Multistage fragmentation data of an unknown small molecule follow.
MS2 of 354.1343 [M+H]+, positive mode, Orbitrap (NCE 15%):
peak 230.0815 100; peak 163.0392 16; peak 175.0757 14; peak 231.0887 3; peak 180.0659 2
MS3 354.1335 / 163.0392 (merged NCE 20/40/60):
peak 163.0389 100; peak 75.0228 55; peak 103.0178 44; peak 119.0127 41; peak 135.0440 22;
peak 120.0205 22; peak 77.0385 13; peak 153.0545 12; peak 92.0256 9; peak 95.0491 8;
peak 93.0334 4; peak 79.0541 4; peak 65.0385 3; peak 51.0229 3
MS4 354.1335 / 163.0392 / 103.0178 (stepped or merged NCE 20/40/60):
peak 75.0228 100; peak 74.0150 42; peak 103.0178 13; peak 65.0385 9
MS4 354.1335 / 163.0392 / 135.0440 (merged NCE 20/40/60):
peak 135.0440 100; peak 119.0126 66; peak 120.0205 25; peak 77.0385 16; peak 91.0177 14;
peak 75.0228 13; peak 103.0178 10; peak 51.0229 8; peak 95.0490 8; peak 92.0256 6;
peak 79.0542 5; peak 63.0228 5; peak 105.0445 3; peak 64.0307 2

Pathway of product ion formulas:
C20H20NO5+, minus C11H13NO2 gives C9H7O3+, minus C2H4O2 gives C7H3O+
C20H20NO5+, minus C11H13NO2 gives C9H7O3+, minus CO gives C8H7O2+
1. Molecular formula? C20H19NO5
2. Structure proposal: COC(=O)c1ccc(C(=O)NCC#CCOc2ccccc2OC)cc1
